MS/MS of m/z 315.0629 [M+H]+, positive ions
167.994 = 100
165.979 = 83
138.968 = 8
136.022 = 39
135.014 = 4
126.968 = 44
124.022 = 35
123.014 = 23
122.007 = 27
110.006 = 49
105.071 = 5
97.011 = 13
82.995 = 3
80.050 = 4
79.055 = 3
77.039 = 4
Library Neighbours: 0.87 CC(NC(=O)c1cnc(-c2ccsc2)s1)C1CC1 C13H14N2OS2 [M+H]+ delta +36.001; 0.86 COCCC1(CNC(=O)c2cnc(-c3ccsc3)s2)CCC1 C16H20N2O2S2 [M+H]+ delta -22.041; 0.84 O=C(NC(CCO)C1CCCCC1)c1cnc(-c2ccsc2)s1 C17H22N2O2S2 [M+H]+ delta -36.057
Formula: C16H14N2OS2
Precursor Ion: C16H15N2OS2+
Rdbe: 11
Smiles: Cc1ccc(C)c(NC(=O)c2cnc(-c3ccsc3)s2)c1
Instrument: Bruker timsTOF Pro 2
Collision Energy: 60 eV
Ccs: 172.2
